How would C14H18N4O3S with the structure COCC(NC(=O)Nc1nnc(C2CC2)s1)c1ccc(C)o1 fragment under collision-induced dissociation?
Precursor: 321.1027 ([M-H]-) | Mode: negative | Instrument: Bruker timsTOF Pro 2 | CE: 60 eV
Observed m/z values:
major: 72.987, 140.028 [C5H6N3S-]
moderate: 81.035 [C5H5O-]
minor: 106.028, 155.064
CCS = 187.0
